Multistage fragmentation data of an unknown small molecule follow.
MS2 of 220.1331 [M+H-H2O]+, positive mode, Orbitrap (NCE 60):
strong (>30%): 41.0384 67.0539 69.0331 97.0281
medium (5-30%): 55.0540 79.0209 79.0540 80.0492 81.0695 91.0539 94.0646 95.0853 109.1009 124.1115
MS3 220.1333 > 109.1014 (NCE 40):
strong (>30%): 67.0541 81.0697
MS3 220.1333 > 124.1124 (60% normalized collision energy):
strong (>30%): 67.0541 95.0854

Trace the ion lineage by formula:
C13H18NO2+ -(C5H5NO2)-> C8H13+
C13H18NO2+ -(C5H4O2)-> C8H14N+
formula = C13H19NO3
smiles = O=C(O)C1(C(=O)N2CC3CCCCC3C2)CC1
